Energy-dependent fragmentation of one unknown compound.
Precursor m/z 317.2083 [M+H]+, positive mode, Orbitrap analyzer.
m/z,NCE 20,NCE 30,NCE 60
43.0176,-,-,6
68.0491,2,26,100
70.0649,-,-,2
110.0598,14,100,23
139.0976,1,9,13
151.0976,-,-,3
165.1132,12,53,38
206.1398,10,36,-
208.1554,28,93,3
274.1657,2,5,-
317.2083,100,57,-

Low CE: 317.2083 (C16H25N6O+) most intense. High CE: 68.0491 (C4H6N+) most intense.
Question: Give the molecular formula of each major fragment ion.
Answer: 208.1554 C10H18N5+; 206.1398 C10H16N5+; 165.1132 C8H13N4+; 139.0976 C6H11N4+; 110.0598 C6H8NO+; 68.0491 C4H6N+
Question: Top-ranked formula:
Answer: C16H24N6O
Question: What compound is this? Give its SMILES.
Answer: Cc1noc(C)c1CN1CCN(c2nccc(N(C)C)n2)CC1
